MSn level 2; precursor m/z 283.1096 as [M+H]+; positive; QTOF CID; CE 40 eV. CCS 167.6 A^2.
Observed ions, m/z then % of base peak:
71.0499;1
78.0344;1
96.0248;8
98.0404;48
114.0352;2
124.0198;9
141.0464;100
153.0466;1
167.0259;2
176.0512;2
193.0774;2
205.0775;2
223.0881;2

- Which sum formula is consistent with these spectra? C13H15FN2O4
- Functional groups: carboxylic acid; amide; pyridine; aryl fluoride
- Inferred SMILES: O=C(O)CC1(NC(=O)c2cncc(F)c2)CCOCC1
